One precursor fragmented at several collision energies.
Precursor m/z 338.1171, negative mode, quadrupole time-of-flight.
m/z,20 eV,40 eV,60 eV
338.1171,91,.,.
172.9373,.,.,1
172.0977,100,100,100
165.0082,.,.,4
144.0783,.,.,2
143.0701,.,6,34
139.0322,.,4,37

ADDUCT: [M-H]-
FORMULA: C17H22ClNO4
SMILES: Cc1cccc(CC(=O)NCC(C(=O)O)C2CCOCC2)c1Cl
